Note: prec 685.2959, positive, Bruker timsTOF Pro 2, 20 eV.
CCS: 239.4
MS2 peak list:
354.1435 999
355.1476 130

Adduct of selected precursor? [2M+Na]+. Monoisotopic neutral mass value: 331.1532. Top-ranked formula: C17H21N3O4. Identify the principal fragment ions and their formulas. 354.1435 C17H21N3NaO4+.
